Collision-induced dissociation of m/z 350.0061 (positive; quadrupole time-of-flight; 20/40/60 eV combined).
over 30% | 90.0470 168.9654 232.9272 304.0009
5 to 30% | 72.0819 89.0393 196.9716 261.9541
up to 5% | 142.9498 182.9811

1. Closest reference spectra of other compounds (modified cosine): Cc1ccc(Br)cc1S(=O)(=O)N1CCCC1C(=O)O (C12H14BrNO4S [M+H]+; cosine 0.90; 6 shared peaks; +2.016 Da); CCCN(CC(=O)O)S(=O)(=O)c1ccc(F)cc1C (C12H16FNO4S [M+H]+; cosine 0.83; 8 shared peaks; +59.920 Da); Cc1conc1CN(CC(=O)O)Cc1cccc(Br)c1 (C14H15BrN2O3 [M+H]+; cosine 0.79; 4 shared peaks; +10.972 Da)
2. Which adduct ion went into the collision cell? [M+H]+
3. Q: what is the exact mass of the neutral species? 348.9983
4. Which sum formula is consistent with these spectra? C12H16BrNO4S
5. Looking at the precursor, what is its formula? C12H17BrNO4S+
6. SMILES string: CCCN(CC(=O)O)S(=O)(=O)c1cccc(C)c1Br
7. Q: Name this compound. 2-(N-propyl-2-bromo-3-methylbenzenesulfonamido)acetic acid
